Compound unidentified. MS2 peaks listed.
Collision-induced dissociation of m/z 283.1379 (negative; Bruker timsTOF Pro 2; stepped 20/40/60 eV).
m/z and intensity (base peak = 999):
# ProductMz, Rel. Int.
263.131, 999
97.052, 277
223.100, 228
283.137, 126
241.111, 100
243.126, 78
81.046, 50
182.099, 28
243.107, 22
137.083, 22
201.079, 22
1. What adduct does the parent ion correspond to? [M-H]-
2. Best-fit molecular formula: C13H18F2N4O
3. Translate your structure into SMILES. O=C(NCc1nncn1C1CC1)C1CCCC(F)(F)C1
